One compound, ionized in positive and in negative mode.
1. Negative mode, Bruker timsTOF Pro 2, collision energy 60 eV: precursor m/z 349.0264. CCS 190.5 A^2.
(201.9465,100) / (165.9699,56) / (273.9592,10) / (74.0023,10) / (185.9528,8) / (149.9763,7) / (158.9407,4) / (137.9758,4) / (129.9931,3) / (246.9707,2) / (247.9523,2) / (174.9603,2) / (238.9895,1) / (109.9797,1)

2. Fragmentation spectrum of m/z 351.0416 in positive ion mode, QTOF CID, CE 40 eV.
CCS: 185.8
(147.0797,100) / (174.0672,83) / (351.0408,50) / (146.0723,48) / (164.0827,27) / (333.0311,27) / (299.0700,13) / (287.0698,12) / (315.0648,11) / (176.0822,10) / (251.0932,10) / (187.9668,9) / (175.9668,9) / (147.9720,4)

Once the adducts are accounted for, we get 350.0337 from 349.0264 as [M-H]-, 350.0343 from 351.0416 as [M+H]+.
{"formula": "C15H12Cl2N4O2", "fragments": "from the [M-H]- precursor, 201.9465 C7H2Cl2NO2-; 185.9528 C7H2Cl2NO-; 165.9699 C7HClNO2-; 158.9407 C6HCl2O-; 149.9763 C7HClNO-", "smiles": "Cc1nn(C)c2ncc(C(=O)Nc3cc(Cl)c(Cl)cc3O)cc12"}
